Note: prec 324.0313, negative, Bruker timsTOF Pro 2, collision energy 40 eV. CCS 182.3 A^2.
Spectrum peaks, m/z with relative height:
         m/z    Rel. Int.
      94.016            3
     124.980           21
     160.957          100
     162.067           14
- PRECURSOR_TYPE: [M-H]-
- Candidate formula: C14H13Cl2N3O2
- Structure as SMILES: O=C(c1cn[nH]c1)N1CCC(Oc2ccc(Cl)c(Cl)c2)C1
- Annotated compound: 4-[3-(3,4-dichlorophenoxy)pyrrolidine-1-carbonyl]-1H-pyrazole
